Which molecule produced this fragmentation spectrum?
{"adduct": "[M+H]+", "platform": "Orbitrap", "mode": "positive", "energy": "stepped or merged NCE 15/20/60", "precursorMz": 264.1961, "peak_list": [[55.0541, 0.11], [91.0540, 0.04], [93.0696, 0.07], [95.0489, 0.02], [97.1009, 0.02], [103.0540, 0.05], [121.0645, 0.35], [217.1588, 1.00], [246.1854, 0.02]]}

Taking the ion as [M+H]+, the neutral mass is 264.1961 - 1.0073 = 263.1888 Da.
Formula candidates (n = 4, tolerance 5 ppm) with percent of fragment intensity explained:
C16H25NO2 +1.1 ppm, 100%
C9H25N7S -1.5 ppm, 8%
C13H26FNO3 -3.2 ppm, 68%
C11H26ClN5 +4.4 ppm, 29%
Formula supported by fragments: C16H25NO2, +1.1 ppm, RDBE 5.
Given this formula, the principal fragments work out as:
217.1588 C15H21O+, loss of CH5NO
121.0645 C8H9O+, loss of C8H17NO
103.0540 C8H7+, loss of C8H19NO2
93.0696 C7H9+, loss of C9H17NO2
55.0541 C4H7+, loss of C12H19NO2
Chemical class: Phenol ethers
What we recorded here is Emixustat, with formula C16H25NO2 and SMILES NCCC(O)c1cccc(OCC2CCCCC2)c1.
